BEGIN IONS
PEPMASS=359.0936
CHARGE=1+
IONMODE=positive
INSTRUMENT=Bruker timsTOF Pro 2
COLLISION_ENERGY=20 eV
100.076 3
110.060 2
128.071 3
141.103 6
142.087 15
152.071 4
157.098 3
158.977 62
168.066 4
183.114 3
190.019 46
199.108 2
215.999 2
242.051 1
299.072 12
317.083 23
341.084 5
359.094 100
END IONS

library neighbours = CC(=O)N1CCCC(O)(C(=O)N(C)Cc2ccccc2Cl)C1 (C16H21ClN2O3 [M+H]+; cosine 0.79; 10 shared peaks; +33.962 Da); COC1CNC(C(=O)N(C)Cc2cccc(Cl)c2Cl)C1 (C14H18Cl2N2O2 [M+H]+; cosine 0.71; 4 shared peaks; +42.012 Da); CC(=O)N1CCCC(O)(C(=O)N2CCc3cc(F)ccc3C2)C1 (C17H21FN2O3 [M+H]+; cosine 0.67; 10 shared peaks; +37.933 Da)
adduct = [M+H]+
candidate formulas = C16H20Cl2N2O3 (+3.4 ppm), C17H12F2N4O3 (-4.0 ppm), C9H14ClF3N8O2 (-4.8 ppm), C10H21Cl2N6O2P (+6.3 ppm), C7H19ClF3N6O3P (-9.4 ppm); 126 CHNOPSFCl formulas within 10 ppm
formula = C16H20Cl2N2O3
fragments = 317.083 C14H19Cl2N2O2+, 190.019 C8H10Cl2N+, 158.977 C7H5Cl2+
groups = amide; alcohol; benzene ring; piperidine; aryl chloride
smiles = CC(=O)N1CCCC(O)(C(=O)N(C)Cc2c(Cl)cccc2Cl)C1
name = 1-acetyl-N-[(2,6-dichlorophenyl)methyl]-3-hydroxy-N-methylpiperidine-3-carboxamide
